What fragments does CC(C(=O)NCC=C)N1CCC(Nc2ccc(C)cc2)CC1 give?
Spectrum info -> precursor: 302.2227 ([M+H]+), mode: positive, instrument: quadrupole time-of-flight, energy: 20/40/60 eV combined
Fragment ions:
(302.223,38) (C18H28N3O+)|(217.170,20) (C14H21N2+)|
(195.150,100) (C11H19N2O+)|(160.113,15) (C11H14N+)|
(141.103,3) (C7H13N2O+)|(110.097,47) (C7H12N+)|
(98.097,33) (C6H12N+)|(84.082,5) (C5H10N+)
